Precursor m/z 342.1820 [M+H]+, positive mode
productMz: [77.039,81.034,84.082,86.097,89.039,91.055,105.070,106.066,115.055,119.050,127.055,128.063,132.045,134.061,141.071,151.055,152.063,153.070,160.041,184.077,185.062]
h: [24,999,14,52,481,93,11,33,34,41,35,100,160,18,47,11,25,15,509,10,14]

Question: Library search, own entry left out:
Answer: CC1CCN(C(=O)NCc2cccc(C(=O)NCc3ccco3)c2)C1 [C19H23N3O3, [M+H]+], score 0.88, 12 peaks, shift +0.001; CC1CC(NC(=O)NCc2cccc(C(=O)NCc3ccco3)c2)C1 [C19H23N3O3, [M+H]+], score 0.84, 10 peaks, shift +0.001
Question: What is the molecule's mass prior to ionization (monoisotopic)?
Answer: 341.1739
Question: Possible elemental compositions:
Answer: C19H23N3O3 (+2.3 ppm), C18H28ClNO3 (-3.1 ppm), C9H21F6N7 (-4.5 ppm), C16H27N3O3S (-7.6 ppm), C14H21F2N7O (-8.3 ppm); 41 CHNOPSFCl formulas within 10 ppm
Question: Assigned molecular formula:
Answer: C19H23N3O3
Question: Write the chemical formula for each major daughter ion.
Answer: 160.041 C9H6NO2+, 132.045 C8H6NO+, 91.055 C7H7+, 89.039 C7H5+, 81.034 C5H5O+
Question: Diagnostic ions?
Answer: 91.055 = benzyl/tropylium; 77.039 = phenyl
Question: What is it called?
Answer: 3-({[cyclobutyl(methyl)carbamoyl]amino}methyl)-N-[(furan-2-yl)methyl]benzamide
Question: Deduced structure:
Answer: CN(C(=O)NCc1cccc(C(=O)NCc2ccco2)c1)C1CCC1
Question: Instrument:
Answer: Bruker timsTOF Pro 2
Question: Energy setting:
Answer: 60 eV
Question: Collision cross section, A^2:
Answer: 189.4
